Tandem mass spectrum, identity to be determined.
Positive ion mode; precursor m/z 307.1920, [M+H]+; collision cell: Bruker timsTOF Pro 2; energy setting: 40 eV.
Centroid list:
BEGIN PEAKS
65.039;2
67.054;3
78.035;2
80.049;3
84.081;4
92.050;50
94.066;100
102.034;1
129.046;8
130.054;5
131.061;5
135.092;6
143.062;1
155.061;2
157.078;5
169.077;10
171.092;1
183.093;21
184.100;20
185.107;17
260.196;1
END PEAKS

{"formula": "C19H22N4", "smiles": "CN(Cc1cccnc1)CC1CCN(c2ccc(C#N)cc2)C1"}
